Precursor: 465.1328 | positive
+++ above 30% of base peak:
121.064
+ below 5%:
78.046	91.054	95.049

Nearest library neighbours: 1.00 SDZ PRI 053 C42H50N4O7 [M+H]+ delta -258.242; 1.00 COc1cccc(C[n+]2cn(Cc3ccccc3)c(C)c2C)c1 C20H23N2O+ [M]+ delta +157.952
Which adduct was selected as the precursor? [M+H]+
What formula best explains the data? C24H21ClN4O4
Exercise: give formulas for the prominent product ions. 121.064 C8H9O+
Report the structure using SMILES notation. COc1ccc(Cn2c(=O)c3ncccc3n(CC(=O)NCc3ccccc3Cl)c2=O)cc1
Which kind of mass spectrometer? Orbitrap ID-X
Which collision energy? NCE 60
